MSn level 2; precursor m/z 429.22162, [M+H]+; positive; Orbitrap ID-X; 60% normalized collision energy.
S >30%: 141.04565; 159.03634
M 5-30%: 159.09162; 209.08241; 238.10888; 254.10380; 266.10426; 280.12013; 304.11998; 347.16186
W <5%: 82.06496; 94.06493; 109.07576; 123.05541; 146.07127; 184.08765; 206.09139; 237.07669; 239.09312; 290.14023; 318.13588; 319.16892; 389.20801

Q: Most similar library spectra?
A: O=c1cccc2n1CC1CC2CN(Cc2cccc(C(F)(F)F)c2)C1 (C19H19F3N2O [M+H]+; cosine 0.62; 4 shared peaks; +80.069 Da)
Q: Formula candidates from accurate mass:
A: C22H37O4PS (-1.6 ppm), C22H26F2N6O (+1.7 ppm), C23H35Cl2FN2 (-4.2 ppm); 61 CHNOPSFCl formulas within 5 ppm
Q: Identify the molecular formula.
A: C22H26F2N6O
Q: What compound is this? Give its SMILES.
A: CC(C)n1c(N2CC3CN(C(=O)c4cn(C)nc4C(F)F)CC3C2)nc2ccccc21
